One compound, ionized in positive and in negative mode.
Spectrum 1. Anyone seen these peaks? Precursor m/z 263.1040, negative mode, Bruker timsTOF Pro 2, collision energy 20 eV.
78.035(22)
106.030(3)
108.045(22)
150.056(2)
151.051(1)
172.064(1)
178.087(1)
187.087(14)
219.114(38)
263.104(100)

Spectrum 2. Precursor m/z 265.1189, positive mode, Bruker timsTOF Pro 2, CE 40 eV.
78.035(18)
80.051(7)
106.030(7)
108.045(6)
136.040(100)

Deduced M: 264.1113 from 263.1040 as [M-H]-, 264.1116 from 265.1189 as [M+H]+.
So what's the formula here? C13H16N2O4. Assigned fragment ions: from the [M-H]- precursor, 219.114 C12H15N2O2-; 187.087 C11H11N2O-; 108.045 C6H6NO-; 78.035 C5H4N-. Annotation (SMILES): c1cnc(OC)c(C(=O)NC(C)(C(=O)O)C2CC2)c1.
